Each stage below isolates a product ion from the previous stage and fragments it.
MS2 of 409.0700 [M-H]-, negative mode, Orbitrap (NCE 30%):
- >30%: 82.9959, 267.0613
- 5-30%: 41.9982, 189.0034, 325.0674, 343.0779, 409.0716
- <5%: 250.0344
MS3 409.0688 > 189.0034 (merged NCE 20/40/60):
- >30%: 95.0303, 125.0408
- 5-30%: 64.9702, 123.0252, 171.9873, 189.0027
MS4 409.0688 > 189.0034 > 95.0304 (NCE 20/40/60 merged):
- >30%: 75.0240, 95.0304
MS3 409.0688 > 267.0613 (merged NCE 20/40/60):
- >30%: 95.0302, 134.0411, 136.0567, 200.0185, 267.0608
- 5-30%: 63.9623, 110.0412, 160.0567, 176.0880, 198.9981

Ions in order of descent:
C18H18FN2O4S2- -(C11H12N2OS)-> C7H6FO3S- -(CH2O3S)-> C6H4F-
C18H18FN2O4S2- -(C6H6O2S)-> C12H12FN2O2S-
Q: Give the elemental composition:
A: C18H19FN2O4S2
Q: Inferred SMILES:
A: COc1ccc(F)cc1S(=O)(=O)N1CC2CC1CC2NC(=O)c1cccs1
